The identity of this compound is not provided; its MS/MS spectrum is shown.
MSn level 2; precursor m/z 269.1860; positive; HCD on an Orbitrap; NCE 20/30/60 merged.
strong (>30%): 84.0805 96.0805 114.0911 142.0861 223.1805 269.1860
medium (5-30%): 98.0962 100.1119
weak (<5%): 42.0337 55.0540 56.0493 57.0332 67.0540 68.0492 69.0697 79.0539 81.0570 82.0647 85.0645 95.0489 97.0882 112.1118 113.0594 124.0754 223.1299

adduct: [M+H]+
neutral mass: 268.1787
fragments: 223.1805 C13H23N2O+, 142.0861 C7H12NO2+, 114.0911 C6H12NO+, 96.0805 C6H10N+, 84.0805 C5H10N+
diagnostic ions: 84.0805 = tetrahydropyridinium (piperidine type)
formula: C14H24N2O3
smiles: CC1CCN(C(=O)CN2CCCC2(C)C(=O)O)CC1
